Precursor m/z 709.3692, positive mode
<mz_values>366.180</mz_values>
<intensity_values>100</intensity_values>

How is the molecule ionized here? [2M+Na]+. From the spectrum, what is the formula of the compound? C19H25N3O3. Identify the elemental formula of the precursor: C38H50N6NaO6+. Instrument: Bruker timsTOF Pro 2. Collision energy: 40 eV. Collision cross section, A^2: 266.9.
